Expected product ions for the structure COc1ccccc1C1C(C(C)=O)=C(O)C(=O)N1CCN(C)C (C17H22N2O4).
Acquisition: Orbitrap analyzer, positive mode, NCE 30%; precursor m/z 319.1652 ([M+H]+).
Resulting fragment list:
58.0649 18
72.0805 50
181.0858 28
203.0702 39
246.1125 16
258.1126 20
274.1077 100
319.1651 47
